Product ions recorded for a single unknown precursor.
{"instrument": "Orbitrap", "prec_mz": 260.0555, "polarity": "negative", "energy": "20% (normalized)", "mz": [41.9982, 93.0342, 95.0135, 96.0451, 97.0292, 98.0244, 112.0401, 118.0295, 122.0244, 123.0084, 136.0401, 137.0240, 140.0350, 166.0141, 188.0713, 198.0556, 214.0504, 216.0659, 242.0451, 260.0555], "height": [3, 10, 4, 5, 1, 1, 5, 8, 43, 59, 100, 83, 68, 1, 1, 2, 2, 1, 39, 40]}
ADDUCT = [M-H]-
FORMULA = C13H11NO5
RDBE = 9
NAME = (+)-DHMEQ
SMILES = O=C(NC1=CC(=O)C2OC2C1O)c1ccccc1O
